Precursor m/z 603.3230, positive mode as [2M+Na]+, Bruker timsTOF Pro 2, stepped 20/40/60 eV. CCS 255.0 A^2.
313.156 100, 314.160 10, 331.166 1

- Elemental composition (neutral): C13H26N2O3S
- The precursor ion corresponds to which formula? C26H52N4NaO6S2+
